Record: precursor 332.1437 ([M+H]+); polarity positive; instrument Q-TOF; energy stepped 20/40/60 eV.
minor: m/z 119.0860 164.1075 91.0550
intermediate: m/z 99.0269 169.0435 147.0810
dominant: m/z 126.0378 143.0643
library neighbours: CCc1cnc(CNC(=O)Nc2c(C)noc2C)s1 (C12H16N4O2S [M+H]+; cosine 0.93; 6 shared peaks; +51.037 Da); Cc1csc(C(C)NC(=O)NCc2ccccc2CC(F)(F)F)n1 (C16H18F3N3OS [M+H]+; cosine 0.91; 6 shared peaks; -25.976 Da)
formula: C17H21N3O2S
diagnostic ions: 91.0550 = benzyl/tropylium
groups: urea; benzene ring; thiazole
name: 3-[(5-ethyl-1,3-thiazol-2-yl)methyl]-1-(8-methyl-3,4-dihydro-2H-1-benzopyran-3-yl)urea
smiles: CCc1cnc(CNC(=O)NC2COc3c(C)cccc3C2)s1
